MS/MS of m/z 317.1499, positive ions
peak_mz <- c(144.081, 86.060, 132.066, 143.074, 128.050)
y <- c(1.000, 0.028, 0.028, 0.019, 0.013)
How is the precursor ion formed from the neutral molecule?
[M+H]+
Mass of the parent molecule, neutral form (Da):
316.1423
Give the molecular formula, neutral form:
C17H20N2O4
What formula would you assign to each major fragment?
144.081 C10H10N+
Structural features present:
carboxylic acid; amide; benzene ring; indole; morpholine
Translate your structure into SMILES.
C1(C(=O)O)CN(C(=O)CCc2cn(C)c3ccccc23)CCO1
Instrument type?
Bruker timsTOF Pro 2
Collision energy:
40 eV
CCS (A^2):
163.8
